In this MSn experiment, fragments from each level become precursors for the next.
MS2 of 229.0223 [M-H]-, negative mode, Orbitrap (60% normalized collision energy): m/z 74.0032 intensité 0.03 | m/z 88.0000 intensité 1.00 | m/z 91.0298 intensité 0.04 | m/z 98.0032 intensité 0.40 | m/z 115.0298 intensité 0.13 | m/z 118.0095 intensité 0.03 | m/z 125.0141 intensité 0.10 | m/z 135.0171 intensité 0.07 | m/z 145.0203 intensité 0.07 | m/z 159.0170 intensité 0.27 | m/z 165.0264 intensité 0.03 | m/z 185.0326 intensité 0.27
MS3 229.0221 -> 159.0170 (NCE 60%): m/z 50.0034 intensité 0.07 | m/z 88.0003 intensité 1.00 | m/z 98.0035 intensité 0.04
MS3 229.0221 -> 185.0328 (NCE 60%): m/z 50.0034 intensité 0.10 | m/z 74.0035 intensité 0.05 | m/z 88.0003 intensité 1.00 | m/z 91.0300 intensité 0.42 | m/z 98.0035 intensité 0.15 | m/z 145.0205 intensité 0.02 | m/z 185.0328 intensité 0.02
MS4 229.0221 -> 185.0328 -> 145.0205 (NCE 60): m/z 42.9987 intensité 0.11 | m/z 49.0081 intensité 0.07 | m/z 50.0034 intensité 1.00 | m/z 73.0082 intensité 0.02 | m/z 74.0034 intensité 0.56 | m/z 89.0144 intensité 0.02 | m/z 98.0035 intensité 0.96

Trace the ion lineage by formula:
C9H4F3N2O2- -(CO2)-> C8H4F3N2- -(F2H2)-> C8H2FN2-
1. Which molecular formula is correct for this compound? C9H5F3N2O2
2. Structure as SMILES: O=C(O)c1ccn2cc(C(F)(F)F)nc2c1
